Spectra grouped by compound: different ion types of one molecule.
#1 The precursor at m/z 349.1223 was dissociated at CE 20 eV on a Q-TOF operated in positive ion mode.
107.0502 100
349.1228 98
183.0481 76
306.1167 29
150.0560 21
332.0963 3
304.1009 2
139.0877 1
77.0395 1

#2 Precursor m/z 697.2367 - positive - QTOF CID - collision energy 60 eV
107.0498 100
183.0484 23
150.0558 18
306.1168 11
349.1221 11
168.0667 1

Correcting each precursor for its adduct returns 348.1150 from 349.1223 as [M+H]+, 348.1147 from 697.2367 as [2M+H]+.
Formula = C17H20N2O4S
Fragments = from the [2M+H]+ precursor, 183.0484 C9H11O2S+; 150.0558 C8H8NO2+; 107.0498 C7H7O+
Smiles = CCS(=O)(=O)c1ccc(CNC(=O)c2coc(CC3CC3)n2)cc1
Name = 2-(cyclopropylmethyl)-N-{[4-(ethanesulfonyl)phenyl]methyl}-1,3-oxazole-4-carboxamide
